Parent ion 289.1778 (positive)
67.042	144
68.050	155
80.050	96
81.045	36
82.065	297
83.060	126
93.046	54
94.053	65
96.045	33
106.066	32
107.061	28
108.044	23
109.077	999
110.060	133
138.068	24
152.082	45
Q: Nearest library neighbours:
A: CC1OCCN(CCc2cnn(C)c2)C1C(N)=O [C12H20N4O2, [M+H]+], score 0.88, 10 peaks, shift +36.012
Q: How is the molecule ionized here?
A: [M+H]+
Q: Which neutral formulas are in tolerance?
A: C14H20N6O (+2.3 ppm), C13H25ClN4O (-4.0 ppm), C16H29ClS (+9.3 ppm); 15 CHNOPSFCl formulas within 10 ppm
Q: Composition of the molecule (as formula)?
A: C14H20N6O
Q: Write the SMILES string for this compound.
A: Cn1cc(CCN2CCC(c3cc(O)nc(N)n3)C2)cn1
Q: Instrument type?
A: Bruker timsTOF Pro 2
Q: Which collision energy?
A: 60 eV
Q: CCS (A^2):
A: 162.7
